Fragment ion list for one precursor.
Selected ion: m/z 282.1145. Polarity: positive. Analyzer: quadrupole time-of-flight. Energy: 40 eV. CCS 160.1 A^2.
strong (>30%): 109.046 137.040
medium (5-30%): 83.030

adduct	[M+H]+
neutral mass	281.1063
fragments	137.040 C8H6FO+; 109.046 C7H6F+
diagnostic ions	109.046 = fluorobenzyl
formula	C14H16FNO4
groups	carboxylic acid; amide; benzene ring; morpholine; aryl fluoride
smiles	Cc1ccc(F)cc1C(=O)N1CCOC(CC(=O)O)C1
name	2-[4-(5-fluoro-2-methylbenzoyl)morpholin-2-yl]acetic acid
